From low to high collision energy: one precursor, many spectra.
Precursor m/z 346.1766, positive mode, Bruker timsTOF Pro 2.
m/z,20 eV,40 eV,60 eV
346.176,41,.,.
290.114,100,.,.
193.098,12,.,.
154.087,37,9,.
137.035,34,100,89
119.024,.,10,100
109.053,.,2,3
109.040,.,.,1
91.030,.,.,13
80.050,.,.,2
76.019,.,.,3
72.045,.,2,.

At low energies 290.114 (C14H16N3O4+) dominates the spectrum; 119.024 (C6H3N2O+) does so at high energies.
1. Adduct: [M+H]+
2. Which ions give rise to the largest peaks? 290.114 C14H16N3O4+, 193.098 C10H13N2O2+, 154.087 C8H12NO2+, 137.035 C6H5N2O2+, 119.024 C6H3N2O+, 91.030 C5H3N2+
3. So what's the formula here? C18H23N3O4
4. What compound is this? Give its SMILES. c1(NC(=O)N2CCOC(c3ccco3)C2)ccc(OCC(C)C)nc1
